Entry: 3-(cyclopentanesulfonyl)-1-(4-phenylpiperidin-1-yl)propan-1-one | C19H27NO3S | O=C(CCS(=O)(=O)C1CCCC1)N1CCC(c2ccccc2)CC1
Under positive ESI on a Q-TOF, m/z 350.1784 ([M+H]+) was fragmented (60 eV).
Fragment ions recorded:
strong (>30%): 84.0809 [C5H10N+] 91.0544 [C7H7+] 102.9849 [C3H3O2S+] 117.0703 [C9H9+] 145.1018 [C11H13+] 162.1280 [C11H16N+]
medium (5-30%): 74.9899 [C2H3OS+] 103.0546 [C8H7+] 105.0698 [C8H9+] 115.0543 [C9H7+] 128.0620 [C10H8+] 130.0778 [C10H10+] 131.0850 [C10H11+] 143.0854 [C11H11+] 146.0979 [C10H12N+] 160.1125 [C11H14N+] 216.1384 [C14H18NO+]
Collision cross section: 189.4
